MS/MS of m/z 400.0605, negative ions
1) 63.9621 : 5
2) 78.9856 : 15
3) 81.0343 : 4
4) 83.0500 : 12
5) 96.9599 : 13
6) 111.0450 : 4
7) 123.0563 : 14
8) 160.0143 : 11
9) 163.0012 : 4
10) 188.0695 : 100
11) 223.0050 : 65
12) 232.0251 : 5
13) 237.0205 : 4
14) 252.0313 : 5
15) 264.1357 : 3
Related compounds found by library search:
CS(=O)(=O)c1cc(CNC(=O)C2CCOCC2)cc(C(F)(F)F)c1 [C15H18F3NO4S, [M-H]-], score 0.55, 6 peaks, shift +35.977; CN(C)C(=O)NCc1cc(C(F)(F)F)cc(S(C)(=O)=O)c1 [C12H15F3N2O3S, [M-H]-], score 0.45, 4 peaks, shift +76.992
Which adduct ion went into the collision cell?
[M+Cl]-
Proposed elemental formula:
C15H18F3NO4S
Ion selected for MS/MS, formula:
C15H18ClF3NO4S-
SMILES:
CS(=O)(=O)c1cc(CNC(=O)C2(O)CCCC2)cc(C(F)(F)F)c1
Which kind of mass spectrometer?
Orbitrap ID-X
Which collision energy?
60% (normalized)
